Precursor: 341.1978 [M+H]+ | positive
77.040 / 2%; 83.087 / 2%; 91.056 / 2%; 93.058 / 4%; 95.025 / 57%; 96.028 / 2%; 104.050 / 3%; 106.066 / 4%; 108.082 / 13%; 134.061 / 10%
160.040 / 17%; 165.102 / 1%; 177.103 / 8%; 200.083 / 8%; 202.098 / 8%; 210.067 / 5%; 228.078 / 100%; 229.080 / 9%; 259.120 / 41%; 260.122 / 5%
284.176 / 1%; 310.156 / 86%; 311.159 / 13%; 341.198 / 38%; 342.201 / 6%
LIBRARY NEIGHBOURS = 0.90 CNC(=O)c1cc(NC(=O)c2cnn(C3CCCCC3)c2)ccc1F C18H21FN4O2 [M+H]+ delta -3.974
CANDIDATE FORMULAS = C19H24N4O2 (+1.8 ppm), C9H25FN10OS (-3.6 ppm), C16H34ClO3P (-8.5 ppm); 37 CHNOPSFCl formulas within 10 ppm
FORMULA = C19H24N4O2
FRAGMENTS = 310.156 C18H20N3O2+; 259.120 C13H15N4O2+; 228.078 C12H10N3O2+; 202.098 C11H12N3O+; 160.040 C9H6NO2+; 134.061 C8H8NO+; 108.082 C7H10N+; 95.025 C4H3N2O+
NAME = 1-cyclohexyl-N-[2-methyl-3-(methylcarbamoyl)phenyl]-1H-pyrazole-4-carboxamide
SMILES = CNC(=O)c1cccc(NC(=O)c2cnn(C3CCCCC3)c2)c1C
INSTRUMENT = Bruker timsTOF Pro 2
COLLISION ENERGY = 20/40/60 eV combined
CCS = 183.9
